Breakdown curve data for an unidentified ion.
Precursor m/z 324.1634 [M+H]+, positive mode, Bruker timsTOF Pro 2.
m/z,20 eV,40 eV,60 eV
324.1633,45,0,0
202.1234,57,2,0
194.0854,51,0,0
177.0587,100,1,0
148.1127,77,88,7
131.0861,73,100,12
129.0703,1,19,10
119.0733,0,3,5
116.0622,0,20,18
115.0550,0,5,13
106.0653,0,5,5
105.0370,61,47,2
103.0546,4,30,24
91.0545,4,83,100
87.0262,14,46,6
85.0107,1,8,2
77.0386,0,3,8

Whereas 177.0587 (C7H13O3S+) is the most intense fragment under gentle conditions, 91.0545 (C7H7+) prevails under harsh ones.
Question: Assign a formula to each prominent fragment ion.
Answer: 202.1234 C13H16NO+, 194.0854 C7H16NO3S+, 177.0587 C7H13O3S+, 148.1127 C10H14N+, 131.0861 C10H11+, 129.0703 C10H9+, 116.0622 C9H8+, 115.0550 C9H7+
Question: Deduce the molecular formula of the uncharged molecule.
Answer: C17H25NO3S
Question: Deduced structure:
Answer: O=C(CCS(=O)(=O)CC(C)C)NCC1(c2ccccc2)CC1
